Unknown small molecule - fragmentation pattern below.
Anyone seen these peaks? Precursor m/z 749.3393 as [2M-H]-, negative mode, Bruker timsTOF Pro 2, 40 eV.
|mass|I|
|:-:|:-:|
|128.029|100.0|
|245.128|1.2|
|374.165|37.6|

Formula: C18H25N5O2S
Name: 1-[1-benzyl-4-(hydroxymethyl)piperidin-3-yl]-3-(5-ethyl-1,3,4-thiadiazol-2-yl)urea
Smiles: CCc1nnc(NC(=O)NC2CN(Cc3ccccc3)CCC2CO)s1
